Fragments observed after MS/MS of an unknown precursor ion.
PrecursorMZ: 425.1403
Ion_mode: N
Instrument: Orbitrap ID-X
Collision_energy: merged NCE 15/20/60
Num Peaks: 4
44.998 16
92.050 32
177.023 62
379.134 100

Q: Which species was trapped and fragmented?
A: [M+HCOO]-
Q: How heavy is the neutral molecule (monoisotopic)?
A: 380.1419
Q: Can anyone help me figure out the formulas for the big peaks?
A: 379.134 C19H19N6OS-, 177.023 C7H5N4S-, 92.050 C6H6N-
Q: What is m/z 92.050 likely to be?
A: C6H6N-
Q: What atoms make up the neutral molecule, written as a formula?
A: C19H20N6OS
Q: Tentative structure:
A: O=C(CN1CCN(c2ccnc(-c3nccs3)n2)CC1)Nc1ccccc1
